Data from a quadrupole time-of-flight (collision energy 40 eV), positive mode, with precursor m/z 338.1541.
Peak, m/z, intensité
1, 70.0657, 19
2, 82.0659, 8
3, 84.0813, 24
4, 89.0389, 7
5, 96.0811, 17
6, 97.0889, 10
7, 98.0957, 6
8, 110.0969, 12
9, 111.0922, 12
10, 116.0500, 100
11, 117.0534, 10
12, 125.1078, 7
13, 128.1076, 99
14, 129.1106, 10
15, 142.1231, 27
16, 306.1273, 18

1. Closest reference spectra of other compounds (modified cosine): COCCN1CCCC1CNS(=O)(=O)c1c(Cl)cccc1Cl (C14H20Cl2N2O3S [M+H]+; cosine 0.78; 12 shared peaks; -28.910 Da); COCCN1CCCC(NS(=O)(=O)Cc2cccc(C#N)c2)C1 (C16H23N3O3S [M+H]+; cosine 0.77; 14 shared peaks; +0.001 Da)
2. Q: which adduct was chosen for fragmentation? [M+H]+
3. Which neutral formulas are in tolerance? C16H23N3O3S (+2.4 ppm), C19H19F4N (+4.3 ppm), C13H24F5NOS (-9.1 ppm); 47 CHNOPSFCl formulas within 10 ppm
4. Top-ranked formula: C16H23N3O3S
5. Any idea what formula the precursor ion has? C16H24N3O3S+
6. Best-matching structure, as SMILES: COCCN1CCCC1CNS(=O)(=O)Cc1cccc(C#N)c1
7. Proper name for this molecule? 1-(3-cyanophenyl)-N-{[1-(2-methoxyethyl)pyrrolidin-2-yl]methyl}methanesulfonamide
